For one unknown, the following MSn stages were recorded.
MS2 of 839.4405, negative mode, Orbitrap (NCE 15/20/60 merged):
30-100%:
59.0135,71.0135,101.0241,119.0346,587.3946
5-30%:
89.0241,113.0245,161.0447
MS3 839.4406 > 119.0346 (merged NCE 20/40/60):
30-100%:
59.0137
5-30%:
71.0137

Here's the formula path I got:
C43H67O16- -(C39H60O12)-> C4H7O4-
adduct	[M+HCOO]-
formula	C42H66O14
class	Lipids and lipid-like molecules > Prenol lipids > Terpene glycosides
smiles	CC1OC(OC2CCC3(C)C(CCC4(C)C3CC=C3C5CC(C)(C)CCC5(C(=O)OC5OC(CO)C(O)C(O)C5O)CCC34C(=O)O)C2(C)C)C(O)C(O)C1O
main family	Rubiaceae
